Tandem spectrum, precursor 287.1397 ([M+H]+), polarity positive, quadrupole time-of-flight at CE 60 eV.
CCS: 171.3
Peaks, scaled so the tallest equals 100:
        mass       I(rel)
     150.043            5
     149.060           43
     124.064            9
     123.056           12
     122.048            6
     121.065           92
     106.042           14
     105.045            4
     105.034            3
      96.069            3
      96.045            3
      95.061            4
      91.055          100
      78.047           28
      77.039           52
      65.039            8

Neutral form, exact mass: 286.1317. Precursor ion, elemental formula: C16H19N2O3+. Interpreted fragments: 149.060 C9H9O2+; 121.065 C8H9O+; 91.055 C7H7+; 78.047 C6H6+; 77.039 C6H5+. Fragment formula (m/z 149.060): C9H9O2+. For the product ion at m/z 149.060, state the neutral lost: C7H10N2O. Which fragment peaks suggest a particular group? 77.039 = phenyl. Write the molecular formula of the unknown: C16H18N2O3. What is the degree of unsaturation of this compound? 9. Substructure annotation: amide, methoxy, benzene ring, pyridine. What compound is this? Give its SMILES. COc1ccc(C(=O)Nc2ccc(OC)nc2C)c(C)c1. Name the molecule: 4-methoxy-N-(6-methoxy-2-methylpyridin-3-yl)-2-methylbenzamide.
